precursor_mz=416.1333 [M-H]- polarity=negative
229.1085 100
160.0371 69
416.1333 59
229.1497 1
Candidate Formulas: C14H25F6NO4S (-0.7 ppm), C11H24ClF4N5O5 (+0.9 ppm), C20H18F3N5O2 (-1.6 ppm), C22H21F2NO5 (+4.3 ppm); 80 CHNOPSFCl formulas within 5 ppm
Formula: C20H18F3N5O2
Smiles: O=C(Nc1ccc(C(F)(F)F)cc1)N1CCN(c2ccc(-c3ccco3)nn2)CC1
Instrument: Orbitrap ID-X
Collision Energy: 20% (normalized)
